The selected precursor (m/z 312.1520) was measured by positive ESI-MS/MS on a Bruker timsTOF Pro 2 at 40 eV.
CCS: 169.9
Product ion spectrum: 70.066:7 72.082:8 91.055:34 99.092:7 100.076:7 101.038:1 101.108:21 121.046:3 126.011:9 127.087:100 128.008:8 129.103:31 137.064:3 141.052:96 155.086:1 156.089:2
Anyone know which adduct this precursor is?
[M+H]+
State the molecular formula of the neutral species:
C15H19F2N3O2
Molecular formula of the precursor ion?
C15H20F2N3O2+
Groups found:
lactam; urea; benzene ring; piperazine
Structure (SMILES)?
c1(C(F)F)ccc(CNC(=O)N2CC(=O)N(C)C(C)C2)cc1
